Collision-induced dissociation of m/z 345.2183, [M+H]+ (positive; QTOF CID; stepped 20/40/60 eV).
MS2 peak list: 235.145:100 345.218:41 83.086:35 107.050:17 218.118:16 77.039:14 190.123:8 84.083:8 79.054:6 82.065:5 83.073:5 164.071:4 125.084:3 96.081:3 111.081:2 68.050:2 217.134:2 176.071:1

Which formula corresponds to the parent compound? C20H28N2O3. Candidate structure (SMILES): O=C(NC1CCN(C(=O)COc2ccccc2)CC1)C1CCCCC1.
